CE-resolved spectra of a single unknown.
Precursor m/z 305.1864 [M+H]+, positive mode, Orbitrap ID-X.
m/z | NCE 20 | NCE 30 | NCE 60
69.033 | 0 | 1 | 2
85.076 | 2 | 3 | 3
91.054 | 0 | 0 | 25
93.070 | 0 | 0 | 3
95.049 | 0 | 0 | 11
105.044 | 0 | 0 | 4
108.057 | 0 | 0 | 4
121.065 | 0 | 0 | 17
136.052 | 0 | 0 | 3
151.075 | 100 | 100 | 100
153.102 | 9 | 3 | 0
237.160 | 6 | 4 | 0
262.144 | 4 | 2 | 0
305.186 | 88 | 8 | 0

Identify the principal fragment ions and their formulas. 151.075 C9H11O2+; 121.065 C8H9O+; 95.049 C6H7O+; 91.054 C7H7+. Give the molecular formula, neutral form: C17H24N2O3. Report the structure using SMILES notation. COc1cc(CN2CCN(C(=O)C3CC3)CC2)cc(OC)c1.
